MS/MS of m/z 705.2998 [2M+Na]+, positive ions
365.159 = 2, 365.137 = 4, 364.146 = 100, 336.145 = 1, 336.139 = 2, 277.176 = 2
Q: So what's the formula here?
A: C19H23N3OS
Q: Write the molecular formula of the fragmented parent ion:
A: C38H46N6NaO2S2+
Q: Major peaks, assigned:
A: 364.146 C19H23N3NaOS+
Q: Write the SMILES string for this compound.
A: CCc1nnsc1C(=O)N(C1CC1)C1CC(c2ccccc2C)C1
Q: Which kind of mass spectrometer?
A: Bruker timsTOF Pro 2
Q: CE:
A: 20 eV
Q: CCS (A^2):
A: 254.7
